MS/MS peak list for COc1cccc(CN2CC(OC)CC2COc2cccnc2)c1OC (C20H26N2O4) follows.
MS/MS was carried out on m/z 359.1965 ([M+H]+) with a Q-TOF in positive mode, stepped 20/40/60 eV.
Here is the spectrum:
peakList <- data.frame(mz = c(91.0549, 121.0657, 135.0450, 136.0528, 151.0762, 246.1129, 359.1963),
  RelativeIntensity = c(16, 2, 28, 100, 47, 23, 55))
